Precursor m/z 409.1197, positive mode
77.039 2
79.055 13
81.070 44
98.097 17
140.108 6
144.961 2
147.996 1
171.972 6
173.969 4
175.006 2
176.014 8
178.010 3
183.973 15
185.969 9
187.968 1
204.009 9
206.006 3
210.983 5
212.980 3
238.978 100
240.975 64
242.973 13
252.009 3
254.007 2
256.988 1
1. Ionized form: [M+H]+
2. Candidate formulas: C19H22Cl2N4O2 (+1.1 ppm), C17H26ClFN2O2S2 (+3.9 ppm), C10H23F2N6O5PS (-7.9 ppm); 209 CHNOPSFCl formulas within 10 ppm
3. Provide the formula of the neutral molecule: C19H22Cl2N4O2
4. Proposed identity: 1-(3,4-dichlorophenyl)-N-(4-acetamidocyclohexyl)-N-methyl-1H-imidazole-4-carboxamide
5. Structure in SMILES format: CC(=O)NC1CCC(N(C)C(=O)c2cn(-c3ccc(Cl)c(Cl)c3)cn2)CC1
6. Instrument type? Bruker timsTOF Pro 2
7. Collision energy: 60 eV
8. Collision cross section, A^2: 194.0
